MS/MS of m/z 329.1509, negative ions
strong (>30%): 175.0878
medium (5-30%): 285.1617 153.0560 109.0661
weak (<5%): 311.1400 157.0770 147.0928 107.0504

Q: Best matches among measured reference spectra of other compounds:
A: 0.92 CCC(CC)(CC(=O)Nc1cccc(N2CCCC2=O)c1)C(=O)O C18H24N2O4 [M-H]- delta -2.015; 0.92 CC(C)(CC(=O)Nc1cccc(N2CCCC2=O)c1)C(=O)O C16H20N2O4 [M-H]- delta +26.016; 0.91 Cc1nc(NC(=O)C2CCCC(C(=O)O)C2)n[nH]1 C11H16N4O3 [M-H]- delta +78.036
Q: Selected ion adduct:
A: [M-H]-
Q: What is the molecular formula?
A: C18H22N2O4
Q: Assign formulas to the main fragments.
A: 285.1617 C17H21N2O2-, 175.0878 C10H11N2O-, 157.0770 C10H9N2-, 153.0560 C8H9O3-, 147.0928 C9H11N2-, 109.0661 C7H9O-, 107.0504 C7H7O-
Q: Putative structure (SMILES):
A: O=C(CC1(C(=O)O)CCCC1)Nc1cccc(N2CCCC2=O)c1
Q: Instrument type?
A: Bruker timsTOF Pro 2
Q: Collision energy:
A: 40 eV
Q: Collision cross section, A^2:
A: 187.3
